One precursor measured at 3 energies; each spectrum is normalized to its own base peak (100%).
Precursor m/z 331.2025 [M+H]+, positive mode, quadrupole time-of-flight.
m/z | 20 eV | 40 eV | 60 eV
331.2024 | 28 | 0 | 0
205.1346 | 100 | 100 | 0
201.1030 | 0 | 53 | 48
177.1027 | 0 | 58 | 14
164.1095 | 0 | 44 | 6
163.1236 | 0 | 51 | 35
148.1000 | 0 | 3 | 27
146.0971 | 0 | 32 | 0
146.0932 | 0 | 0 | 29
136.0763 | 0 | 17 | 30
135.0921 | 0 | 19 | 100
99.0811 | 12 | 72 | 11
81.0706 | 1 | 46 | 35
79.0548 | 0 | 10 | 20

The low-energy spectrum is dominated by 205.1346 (C12H17N2O+), the high-energy spectrum by 135.0921 (C8H11N2+).
Fragments: 205.1346 C12H17N2O+; 201.1030 C12H13N2O+; 177.1027 C10H13N2O+; 164.1095 C10H14NO+; 163.1236 C10H15N2+; 148.1000 C9H12N2+; 146.0971 C10H12N+; 136.0763 C8H10NO+
Formula: C19H26N2O3
Smiles: CC(=O)Nc1ccc(C)c2c1CCCN2C(=O)C1CC(C)CCO1
